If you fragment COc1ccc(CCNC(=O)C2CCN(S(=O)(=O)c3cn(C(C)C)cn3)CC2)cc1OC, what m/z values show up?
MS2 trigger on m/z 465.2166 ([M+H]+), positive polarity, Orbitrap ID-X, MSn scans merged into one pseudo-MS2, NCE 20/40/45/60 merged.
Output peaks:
43.0542,0.10 67.0289,0.11 70.0649,0.12 77.0385,0.08 79.0541,0.08 82.0649,0.18 91.0541,0.14 130.9908,0.09 149.0013,0.53 150.0673,0.11 157.0427,0.09 159.0584,0.11 160.0172,0.10 165.0908,0.33 190.0642,0.08 191.0482,0.62 202.0643,0.35 256.1111,0.54 284.1062,0.24 465.2158,1.00
